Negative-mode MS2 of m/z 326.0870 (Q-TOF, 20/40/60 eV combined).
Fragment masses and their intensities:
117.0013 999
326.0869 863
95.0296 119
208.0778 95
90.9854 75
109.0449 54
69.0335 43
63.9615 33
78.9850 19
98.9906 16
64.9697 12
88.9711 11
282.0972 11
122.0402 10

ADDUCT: [M-H]-
FORMULA: C15H18FNO4S
SMILES: C=CCN(Cc1ccc(F)cc1C(=O)O)C1CCS(=O)(=O)C1
